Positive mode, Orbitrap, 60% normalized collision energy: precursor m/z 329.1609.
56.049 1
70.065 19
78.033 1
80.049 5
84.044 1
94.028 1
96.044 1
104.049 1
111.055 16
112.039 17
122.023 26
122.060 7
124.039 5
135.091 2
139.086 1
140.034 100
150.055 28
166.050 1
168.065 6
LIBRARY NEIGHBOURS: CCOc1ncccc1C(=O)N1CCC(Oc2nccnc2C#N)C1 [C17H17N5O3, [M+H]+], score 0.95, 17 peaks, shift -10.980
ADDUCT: [M+H]+
CANDIDATE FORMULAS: C17H20N4O3 (+0.3 ppm), C13H25FO8 (+0.8 ppm), C12H21ClN8O (+2.9 ppm); 24 CHNOPSFCl formulas within 5 ppm
FORMULA: C17H20N4O3
DIAGNOSTIC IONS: 70.065 = pyrrolinium (proline/pyrrolidine immonium)
SMILES: CCOc1ncccc1C(=O)N1CCC(Oc2ccc(C)nn2)C1
